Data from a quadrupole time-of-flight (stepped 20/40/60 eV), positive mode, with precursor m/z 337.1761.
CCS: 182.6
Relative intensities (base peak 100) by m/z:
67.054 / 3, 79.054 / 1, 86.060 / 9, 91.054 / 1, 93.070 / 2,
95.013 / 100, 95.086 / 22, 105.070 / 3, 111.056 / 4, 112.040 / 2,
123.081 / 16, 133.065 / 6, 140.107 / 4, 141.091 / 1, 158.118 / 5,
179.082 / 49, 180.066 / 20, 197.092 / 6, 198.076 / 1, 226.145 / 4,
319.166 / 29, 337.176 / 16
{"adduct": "[M+H]+", "precursor_ion": "C17H25N2O5+", "neutral_losses": "H2O (water) to 319.166", "formula": "C17H24N2O5", "rdbe": "7", "smiles": "O=C(CCCNC(=O)c1ccco1)NC1CCCCCC1C(=O)O"}
